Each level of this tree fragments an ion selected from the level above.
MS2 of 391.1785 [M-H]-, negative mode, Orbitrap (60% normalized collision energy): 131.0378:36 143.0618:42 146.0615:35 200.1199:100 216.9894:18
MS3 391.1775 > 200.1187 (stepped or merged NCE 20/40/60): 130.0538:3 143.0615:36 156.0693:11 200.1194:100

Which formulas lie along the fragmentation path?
C22H23N4O3- -(C10H9NO3)-> C12H14N3-
- Neutral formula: C22H24N4O3
- Give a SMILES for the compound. COc1cccc(C(=O)NCC(=O)N2CCC(c3c[nH]c4ncccc34)CC2)c1
